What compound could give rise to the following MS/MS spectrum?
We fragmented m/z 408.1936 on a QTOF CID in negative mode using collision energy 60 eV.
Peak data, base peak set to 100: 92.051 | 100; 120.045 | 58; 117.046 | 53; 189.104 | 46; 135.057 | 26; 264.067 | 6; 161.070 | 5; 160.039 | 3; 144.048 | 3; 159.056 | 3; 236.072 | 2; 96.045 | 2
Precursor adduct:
[M-H]-
neutral_monoisotopic_mass:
409.2002
Ion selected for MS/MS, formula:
C23H26N3O4-
For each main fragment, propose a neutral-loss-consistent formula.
189.104 C11H13N2O-, 135.057 C7H7N2O-, 120.045 C7H6NO-, 117.046 C7H5N2-, 92.051 C6H6N-
What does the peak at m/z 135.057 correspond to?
C7H7N2O-
What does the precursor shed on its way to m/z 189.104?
C12H13NO3
What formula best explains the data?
C23H27N3O4
Anyone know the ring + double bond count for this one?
12
Detected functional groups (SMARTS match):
amide, methoxy, benzene ring, pyrrolidine
Give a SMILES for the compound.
COc1ccc(C(CC(=O)Nc2ccccc2C(=O)N2CCCC2)NC(C)=O)cc1
Compound:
3-acetamido-3-(4-methoxyphenyl)-N-[2-(pyrrolidine-1-carbonyl)phenyl]propanamide
